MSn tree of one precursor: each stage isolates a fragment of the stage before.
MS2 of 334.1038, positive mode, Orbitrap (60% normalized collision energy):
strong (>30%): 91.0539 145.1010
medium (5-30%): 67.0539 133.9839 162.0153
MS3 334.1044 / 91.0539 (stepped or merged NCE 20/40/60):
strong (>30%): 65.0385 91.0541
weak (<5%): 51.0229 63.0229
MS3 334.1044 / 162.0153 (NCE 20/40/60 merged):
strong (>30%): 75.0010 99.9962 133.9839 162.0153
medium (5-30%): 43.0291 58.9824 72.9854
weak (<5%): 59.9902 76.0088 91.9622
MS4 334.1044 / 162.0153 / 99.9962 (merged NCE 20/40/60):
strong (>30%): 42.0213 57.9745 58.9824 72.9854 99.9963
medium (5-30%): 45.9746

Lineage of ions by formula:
C16H20N3OS2+, minus C9H13N3OS2 gives C7H7+
C16H20N3OS2+, minus C12H12O gives C4H8N3S2+, minus C2H6S gives C2H2N3S+
{"adduct": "[M+H]+", "formula": "C16H19N3OS2", "smiles": "CCSc1nnc(NC(=O)C2(c3ccccc3)CCCC2)s1"}
